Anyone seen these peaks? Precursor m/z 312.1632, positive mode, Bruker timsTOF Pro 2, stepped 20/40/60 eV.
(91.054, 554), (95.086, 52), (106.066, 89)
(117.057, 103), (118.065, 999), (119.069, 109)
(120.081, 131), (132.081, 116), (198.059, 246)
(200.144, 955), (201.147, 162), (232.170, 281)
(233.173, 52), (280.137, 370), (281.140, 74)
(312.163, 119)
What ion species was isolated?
[M+H]+
So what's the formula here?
C16H25NO3S
Assigned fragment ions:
280.137 C15H22NO2S+; 232.170 C15H22NO+; 200.144 C14H18N+; 198.059 C9H12NO2S+; 132.081 C9H10N+; 120.081 C8H10N+; 118.065 C8H8N+; 91.054 C7H7+
Compound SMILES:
COC(CNc1ccccc1CS(C)(=O)=O)C1CCCC1
